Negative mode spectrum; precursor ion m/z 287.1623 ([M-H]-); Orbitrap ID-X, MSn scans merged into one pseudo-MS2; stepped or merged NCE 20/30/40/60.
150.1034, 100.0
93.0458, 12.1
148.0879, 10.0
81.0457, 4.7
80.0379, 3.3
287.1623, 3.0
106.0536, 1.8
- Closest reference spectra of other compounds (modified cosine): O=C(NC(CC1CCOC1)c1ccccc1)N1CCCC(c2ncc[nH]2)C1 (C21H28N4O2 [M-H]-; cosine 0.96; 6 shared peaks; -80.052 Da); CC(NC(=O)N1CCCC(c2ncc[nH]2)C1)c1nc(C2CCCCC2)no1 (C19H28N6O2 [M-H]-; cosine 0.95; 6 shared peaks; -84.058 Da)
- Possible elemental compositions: C14H28N2S2 (+0.6 ppm), C14H20N6O (-1.0 ppm), C16H23F3O (-1.8 ppm), C9H20F4N6 (+3.5 ppm), C13H24N2O5 (+3.7 ppm); 7 CHNOPSFCl formulas within 5 ppm
- What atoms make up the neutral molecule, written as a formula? C14H20N6O
- Label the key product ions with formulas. 150.1034 C8H12N3-; 148.0879 C8H10N3-; 93.0458 C5H5N2-
- Functional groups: amide; piperidine; imidazole
- Annotation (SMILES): CCn1cc(CC(=O)N2CCCC(c3ncc[nH]3)C2)nn1
